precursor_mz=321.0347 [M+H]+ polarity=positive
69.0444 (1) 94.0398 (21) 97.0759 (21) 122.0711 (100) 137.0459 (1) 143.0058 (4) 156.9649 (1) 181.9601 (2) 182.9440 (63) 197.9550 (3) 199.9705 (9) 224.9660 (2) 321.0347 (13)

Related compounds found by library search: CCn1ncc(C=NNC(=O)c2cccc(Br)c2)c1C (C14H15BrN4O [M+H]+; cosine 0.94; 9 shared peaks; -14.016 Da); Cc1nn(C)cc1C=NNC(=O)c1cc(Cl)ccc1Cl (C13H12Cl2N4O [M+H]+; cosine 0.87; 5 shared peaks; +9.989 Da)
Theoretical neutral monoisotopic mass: 320.0273
Which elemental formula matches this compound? C13H13BrN4O
Write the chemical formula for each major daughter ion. 182.9440 C7H4BrO+; 122.0711 C6H8N3+; 94.0398 C4H4N3+
Which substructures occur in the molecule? amide; benzene ring; pyrazole; aryl bromide
Structure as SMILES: CCn1cc(C=NNC(=O)c2ccc(Br)cc2)cn1
Instrument: Orbitrap ID-X
Energy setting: NCE 30
